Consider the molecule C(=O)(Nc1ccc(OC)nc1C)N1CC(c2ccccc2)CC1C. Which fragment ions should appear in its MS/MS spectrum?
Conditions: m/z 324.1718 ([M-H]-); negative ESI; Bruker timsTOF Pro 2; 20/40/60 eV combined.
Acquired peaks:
[peak(94.030, 3) / peak(122.048, 76) / peak(137.071, 22) / peak(149.035, 12) / peak(309.146, 5) / peak(309.162, 8) / peak(324.173, 100)]
CCS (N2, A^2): 189.3
